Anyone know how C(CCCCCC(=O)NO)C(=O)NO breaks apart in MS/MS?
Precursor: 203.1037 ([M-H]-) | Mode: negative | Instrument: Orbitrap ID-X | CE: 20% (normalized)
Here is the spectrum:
203.1030 604
173.0814 111
172.0974 166
170.0817 152
142.0869 55
129.0914 63
111.0811 807
83.0497 74
71.0134 66
57.9930 101
41.9981 999
